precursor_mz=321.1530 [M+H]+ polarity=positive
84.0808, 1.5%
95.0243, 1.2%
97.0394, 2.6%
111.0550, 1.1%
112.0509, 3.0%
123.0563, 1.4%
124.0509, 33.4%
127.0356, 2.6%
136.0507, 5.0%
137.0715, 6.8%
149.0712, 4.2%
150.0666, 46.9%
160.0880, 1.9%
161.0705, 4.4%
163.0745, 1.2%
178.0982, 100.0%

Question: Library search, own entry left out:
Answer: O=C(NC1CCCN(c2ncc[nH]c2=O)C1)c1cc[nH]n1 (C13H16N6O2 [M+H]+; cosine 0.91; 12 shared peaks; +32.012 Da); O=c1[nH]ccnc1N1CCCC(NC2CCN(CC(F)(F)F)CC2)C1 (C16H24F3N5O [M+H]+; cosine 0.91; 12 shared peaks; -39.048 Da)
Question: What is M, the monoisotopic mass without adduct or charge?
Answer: 320.1449
Question: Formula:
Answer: C16H18F2N4O
Question: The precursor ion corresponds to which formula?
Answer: C16H19F2N4O+
Question: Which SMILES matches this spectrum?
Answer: O=c1[nH]ccnc1N1CCCC(NCc2cc(F)ccc2F)C1
Question: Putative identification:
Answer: 3-(3-{[(2,5-difluorophenyl)methyl]amino}piperidin-1-yl)-1,2-dihydropyrazin-2-one
Question: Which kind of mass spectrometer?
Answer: Bruker timsTOF Pro 2
Question: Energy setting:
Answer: 40 eV
Question: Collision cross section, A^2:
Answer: 169.7
